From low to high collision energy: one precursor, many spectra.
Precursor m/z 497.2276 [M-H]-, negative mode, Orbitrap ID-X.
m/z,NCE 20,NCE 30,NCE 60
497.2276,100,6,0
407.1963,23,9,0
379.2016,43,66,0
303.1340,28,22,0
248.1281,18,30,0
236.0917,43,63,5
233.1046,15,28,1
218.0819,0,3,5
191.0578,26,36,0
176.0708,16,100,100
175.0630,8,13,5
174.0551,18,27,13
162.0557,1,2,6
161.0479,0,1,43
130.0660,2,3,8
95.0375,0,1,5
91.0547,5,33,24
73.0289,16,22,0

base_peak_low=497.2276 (C27H33N2O7-); base_peak_high=176.0708 (C10H10NO2-)
Determine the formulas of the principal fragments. 407.1963 C24H27N2O4-, 379.2016 C23H27N2O3-, 303.1340 C16H19N2O4-, 248.1281 C14H18NO3-, 236.0917 C12H14NO4-, 176.0708 C10H10NO2-, 175.0630 C10H9NO2-, 174.0551 C10H8NO2-. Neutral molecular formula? C27H34N2O7. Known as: Moexipril. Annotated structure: CCOC(=O)C(CCc1ccccc1)NC(C)C(=O)N1Cc2cc(OC)c(OC)cc2CC1C(=O)O.
